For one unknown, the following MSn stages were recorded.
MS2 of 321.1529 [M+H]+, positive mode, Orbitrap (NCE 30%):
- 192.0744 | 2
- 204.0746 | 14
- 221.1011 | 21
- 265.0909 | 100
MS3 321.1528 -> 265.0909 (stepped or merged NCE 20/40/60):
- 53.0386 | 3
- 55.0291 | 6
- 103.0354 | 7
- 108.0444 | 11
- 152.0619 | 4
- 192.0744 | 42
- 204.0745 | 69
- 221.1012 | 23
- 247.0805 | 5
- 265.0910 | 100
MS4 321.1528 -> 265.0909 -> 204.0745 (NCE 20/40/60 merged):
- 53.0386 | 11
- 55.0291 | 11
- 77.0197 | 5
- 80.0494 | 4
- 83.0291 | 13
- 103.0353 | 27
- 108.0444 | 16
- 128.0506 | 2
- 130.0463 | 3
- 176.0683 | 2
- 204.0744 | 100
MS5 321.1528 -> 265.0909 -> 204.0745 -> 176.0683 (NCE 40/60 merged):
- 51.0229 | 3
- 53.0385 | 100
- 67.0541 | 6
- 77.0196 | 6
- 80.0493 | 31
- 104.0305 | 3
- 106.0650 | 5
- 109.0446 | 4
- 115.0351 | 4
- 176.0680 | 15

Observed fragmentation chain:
C13H20F3N4O2+ -(C4H8)-> C9H12F3N4O2+ -(CH3NO2)-> C8H9F3N3+ -(N2)-> C8H9F3N+
1. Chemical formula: C13H19F3N4O2
2. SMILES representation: CC(C)(C)OC(=O)NCc1nnc2n1CC(C(F)(F)F)CC2
